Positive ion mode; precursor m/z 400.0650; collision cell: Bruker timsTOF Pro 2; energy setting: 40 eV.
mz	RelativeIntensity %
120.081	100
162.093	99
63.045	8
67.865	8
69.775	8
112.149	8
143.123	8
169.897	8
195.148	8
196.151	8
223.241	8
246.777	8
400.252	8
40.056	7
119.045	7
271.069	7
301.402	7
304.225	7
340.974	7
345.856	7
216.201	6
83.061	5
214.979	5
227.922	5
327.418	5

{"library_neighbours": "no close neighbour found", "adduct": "[M+H]+", "formula": "C19H18BrN3O2", "fragments": "162.093 C10H12NO+; 120.081 C8H10N+", "name": "5-bromo-N-[1-(3-acetamidophenyl)ethyl]-1H-indole-2-carboxamide", "smiles": "C(C)(NC(=O)c1cc2cc(Br)ccc2[nH]1)c1cccc(NC(C)=O)c1"}
